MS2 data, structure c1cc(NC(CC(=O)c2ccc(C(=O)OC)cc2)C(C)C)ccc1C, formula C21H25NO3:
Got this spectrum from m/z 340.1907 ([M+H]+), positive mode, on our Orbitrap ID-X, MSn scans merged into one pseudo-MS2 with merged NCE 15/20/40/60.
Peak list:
# short [≤ 5 %]
77.0385,95.0490,120.0807,130.0650,131.0728,163.0390
# medium [5–30 %]
79.0541,91.0541,106.0650,107.0728,118.0651,132.0807,146.0963,147.1042
# tall [> 30 %]
162.1277
